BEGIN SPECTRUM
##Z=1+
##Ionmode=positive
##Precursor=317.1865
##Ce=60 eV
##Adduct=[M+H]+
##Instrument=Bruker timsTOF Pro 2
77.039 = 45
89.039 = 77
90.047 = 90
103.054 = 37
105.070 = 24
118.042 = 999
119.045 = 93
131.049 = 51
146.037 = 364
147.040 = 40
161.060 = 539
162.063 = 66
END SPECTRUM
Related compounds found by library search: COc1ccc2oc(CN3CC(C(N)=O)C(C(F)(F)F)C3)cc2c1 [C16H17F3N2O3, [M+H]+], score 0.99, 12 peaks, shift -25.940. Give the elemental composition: C18H24N2O3. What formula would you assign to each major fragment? 161.060 C10H9O2+, 146.037 C9H6O2+, 131.049 C9H7O+, 118.042 C8H6O+, 103.054 C8H7+, 90.047 C7H6+, 89.039 C7H5+, 77.039 C6H5+. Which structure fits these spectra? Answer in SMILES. COc1ccc2oc(CN3CCCC(C(=O)N(C)C)C3)cc2c1. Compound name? 1-[(5-methoxy-1-benzofuran-2-yl)methyl]-N,N-dimethylpiperidine-3-carboxamide.
